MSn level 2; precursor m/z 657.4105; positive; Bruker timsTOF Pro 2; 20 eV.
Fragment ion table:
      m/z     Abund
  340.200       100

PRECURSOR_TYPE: [2M+Na]+
Monoisotopic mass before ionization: 317.2103
What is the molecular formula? C18H27N3O2
